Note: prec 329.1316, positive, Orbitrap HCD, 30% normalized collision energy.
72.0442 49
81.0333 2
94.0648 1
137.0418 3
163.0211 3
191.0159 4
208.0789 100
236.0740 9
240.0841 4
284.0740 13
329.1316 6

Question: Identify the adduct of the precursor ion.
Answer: [M+H]+
Question: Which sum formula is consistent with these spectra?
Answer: C18H20N2O2S
Question: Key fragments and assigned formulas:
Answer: 284.0740 C16H14NO2S+, 208.0789 C11H14NOS+, 72.0442 C3H6NO+
Question: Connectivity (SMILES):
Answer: CN(C)C(=O)c1cc2c(s1)CCC(C(=O)Nc1ccccc1)C2
Question: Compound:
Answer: N2,N2-DIMETHYL-N5-PHENYL-4,5,6,7-TETRAHYDRO-1-BENZOTHIOPHENE-2,5-DICARBOXAMIDE
